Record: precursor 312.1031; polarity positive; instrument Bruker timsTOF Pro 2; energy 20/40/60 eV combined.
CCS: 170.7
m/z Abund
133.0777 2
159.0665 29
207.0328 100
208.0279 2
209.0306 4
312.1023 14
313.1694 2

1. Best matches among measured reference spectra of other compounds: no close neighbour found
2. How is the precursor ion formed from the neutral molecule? [M+Na]+
3. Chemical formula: C16H19NO2S
4. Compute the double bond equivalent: 8
5. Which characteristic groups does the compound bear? benzene ring; pyridine
6. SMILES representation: O(CC)c1cccc(CS(=O)Cc2ccccc2C)n1
